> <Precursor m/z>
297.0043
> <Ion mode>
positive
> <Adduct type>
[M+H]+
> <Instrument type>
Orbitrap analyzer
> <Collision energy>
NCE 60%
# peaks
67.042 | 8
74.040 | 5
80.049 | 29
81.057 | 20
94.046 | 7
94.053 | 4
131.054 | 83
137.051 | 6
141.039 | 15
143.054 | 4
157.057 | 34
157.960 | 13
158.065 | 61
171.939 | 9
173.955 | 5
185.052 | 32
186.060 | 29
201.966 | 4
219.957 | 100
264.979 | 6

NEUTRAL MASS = 295.9972
PRECURSOR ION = C9H12BrF2N2O2+
FRAGMENTS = 219.957 C7H5BrF2N+, 158.065 C7H8F2N2+, 157.057 C7H7F2N2+
FORMULA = C9H11BrF2N2O2
RDBE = 4
GROUPS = ester, methoxy, primary amine, aryl bromide
SMILES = COC(=O)c1cc(Br)cn1CC(F)(F)CN
